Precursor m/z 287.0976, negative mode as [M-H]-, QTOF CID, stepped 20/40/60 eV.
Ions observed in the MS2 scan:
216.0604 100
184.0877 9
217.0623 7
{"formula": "C14H16N4OS", "smiles": "NC(=O)CCSc1n[nH]c(-c2ccc3c(c2)CCC3)n1"}
